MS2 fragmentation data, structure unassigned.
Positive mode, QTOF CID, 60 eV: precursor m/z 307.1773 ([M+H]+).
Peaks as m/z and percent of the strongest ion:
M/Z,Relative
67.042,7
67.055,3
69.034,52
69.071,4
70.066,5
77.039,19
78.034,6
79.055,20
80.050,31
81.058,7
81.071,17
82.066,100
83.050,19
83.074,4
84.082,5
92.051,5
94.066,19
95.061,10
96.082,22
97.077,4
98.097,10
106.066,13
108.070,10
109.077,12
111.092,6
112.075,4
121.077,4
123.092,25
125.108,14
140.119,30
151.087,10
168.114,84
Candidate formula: C15H22N4O3. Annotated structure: CC1CC(=O)NCC1C(=O)N1CCC(Cc2ncon2)CC1.
